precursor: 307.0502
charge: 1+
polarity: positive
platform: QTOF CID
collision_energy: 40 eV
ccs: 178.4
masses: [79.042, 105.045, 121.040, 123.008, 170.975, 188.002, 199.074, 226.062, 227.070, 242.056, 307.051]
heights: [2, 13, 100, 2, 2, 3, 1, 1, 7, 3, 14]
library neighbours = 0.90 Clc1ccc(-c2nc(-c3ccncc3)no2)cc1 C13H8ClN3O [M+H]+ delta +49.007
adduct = [M+H]+
neutral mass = 306.0423
formula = C12H10N4O4S
smiles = Cc1oc(-c2nc(-c3ccncc3)no2)cc1S(N)(=O)=O
